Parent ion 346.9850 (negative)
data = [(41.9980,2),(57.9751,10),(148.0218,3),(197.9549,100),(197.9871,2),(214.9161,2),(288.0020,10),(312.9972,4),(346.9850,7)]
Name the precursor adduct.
[M-H]-
MolecularFormula:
C15H13BrN2OS
Inferred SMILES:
O=C(NC(=S)NCc1ccccc1)c1ccc(Br)cc1
Instrument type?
Orbitrap ID-X
Collision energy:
NCE 20
